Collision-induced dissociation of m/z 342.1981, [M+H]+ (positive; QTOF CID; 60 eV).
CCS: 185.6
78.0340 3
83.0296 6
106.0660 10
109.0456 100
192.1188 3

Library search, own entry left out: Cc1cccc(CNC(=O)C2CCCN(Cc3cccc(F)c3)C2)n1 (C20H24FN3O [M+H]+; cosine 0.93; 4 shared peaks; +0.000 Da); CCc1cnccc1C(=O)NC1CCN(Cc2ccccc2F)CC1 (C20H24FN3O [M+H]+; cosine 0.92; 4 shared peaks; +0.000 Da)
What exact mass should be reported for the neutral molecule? 341.1903
What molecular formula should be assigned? C20H24FN3O
Assigned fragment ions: 109.0456 C7H6F+
Q: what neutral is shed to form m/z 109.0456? C13H19N3O
Write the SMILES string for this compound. CC(NC(=O)C1CCCN(Cc2cccc(F)c2)C1)c1ccccn1
